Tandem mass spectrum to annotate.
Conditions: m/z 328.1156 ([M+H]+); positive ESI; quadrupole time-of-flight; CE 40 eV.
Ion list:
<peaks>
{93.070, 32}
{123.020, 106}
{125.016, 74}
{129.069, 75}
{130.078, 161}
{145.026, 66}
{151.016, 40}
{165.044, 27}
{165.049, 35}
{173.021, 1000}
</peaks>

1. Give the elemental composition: C16H16F3NO3
2. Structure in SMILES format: C(=O)(O)C12CCCC1N(C(=O)c1ccc(C(F)F)cc1F)CC2
